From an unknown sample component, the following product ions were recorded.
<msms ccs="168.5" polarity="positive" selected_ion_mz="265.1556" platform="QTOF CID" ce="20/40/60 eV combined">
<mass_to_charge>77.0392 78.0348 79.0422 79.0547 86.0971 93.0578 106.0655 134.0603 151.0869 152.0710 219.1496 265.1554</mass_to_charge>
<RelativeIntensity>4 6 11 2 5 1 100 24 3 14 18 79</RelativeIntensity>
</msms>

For [M+H]+ the neutral molecule weighs 265.1556 - 1.0073 = 264.1483.
The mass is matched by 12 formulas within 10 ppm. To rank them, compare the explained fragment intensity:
C14H20N2O3 +3.5 ppm, 94%
C12H17FN6 -5.9 ppm, 63%
C7H17FN8O2 +9.4 ppm, 29%
C8H21N6O2P +7.4 ppm, 9%
C7H20N8OS +0.9 ppm, 7%
Assigning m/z 152.0710 as C8H10NO2+ works for C14H20N2O3; the same peak has no subformula in C12H17FN6.
Most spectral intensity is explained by C14H20N2O3; it sits at +3.5 ppm with RDBE 6.
Fragment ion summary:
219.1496 C13H19N2O+, loss of formic acid (or H2O + CO) (CH2O2)
152.0710 C8H10NO2+, loss of C6H11NO
134.0603 C8H8NO+, loss of C6H13NO2
106.0655 C7H8N+, loss of C7H13NO3
79.0422 C5H5N+, loss of C9H16NO3
Substructure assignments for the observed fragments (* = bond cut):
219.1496 *C(NC(=O)C(C)c1cccnc1)C(C)CC
134.0603 *C(=O)C(C)c1cccnc1
106.0655 *C(C)c1cccnc1
79.0422 *c1cccnc1
The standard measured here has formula C14H20N2O3 and structure CCC(C)C(NC(=O)C(C)c1cccnc1)C(=O)O.
